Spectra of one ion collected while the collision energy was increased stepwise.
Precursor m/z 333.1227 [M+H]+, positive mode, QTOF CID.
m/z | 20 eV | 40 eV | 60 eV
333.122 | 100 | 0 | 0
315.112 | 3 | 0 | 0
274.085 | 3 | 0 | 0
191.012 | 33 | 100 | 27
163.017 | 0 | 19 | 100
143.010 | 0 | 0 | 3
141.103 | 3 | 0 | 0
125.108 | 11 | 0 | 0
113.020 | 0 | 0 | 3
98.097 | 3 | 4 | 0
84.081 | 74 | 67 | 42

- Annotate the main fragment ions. 125.108 C7H13N2+, 84.081 C5H10N+
- Formula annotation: C15H16F4N2O2
- Resolved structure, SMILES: CN(C(=O)c1ccc(F)c(C(F)(F)F)c1)C1CCCCNC1=O
